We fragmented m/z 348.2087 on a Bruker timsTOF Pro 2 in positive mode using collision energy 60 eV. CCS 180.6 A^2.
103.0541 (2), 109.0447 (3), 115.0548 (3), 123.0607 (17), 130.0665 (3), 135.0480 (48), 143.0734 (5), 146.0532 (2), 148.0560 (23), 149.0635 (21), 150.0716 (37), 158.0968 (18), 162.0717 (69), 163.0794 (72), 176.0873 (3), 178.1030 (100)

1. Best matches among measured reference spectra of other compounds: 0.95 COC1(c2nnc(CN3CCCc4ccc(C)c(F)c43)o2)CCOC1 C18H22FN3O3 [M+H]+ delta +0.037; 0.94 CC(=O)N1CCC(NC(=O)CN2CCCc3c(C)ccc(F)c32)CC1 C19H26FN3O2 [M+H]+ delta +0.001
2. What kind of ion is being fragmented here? [M+H]+
3. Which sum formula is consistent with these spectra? C19H26FN3O2
4. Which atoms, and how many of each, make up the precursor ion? C19H27FN3O2+
5. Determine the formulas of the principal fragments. 178.1030 C11H13FN+; 163.0794 C10H10FN+; 162.0717 C10H9FN+; 150.0716 C9H9FN+; 135.0480 C8H6FN+
6. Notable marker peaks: 109.0447 = fluorobenzyl
7. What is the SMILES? CC(=O)NC1CCCN(C(=O)CN2CCCc3c(C)ccc(F)c32)C1
